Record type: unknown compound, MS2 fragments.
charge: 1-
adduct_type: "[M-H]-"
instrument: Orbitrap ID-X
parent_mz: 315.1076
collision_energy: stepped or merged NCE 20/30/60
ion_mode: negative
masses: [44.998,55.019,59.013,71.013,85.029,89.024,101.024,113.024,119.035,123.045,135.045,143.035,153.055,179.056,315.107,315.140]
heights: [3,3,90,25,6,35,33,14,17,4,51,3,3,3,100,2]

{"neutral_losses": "C6H12O6 (a hexose) to 135.045", "formula": "C14H20O8", "class": "Organic oxygen compounds > Organooxygen compounds > Carbohydrates and carbohydrate conjugates", "smiles": "OCC1OC(OCCc2ccc(O)c(O)c2)C(O)C(O)C1O", "name": "dopaol beta-D-glucoside"}
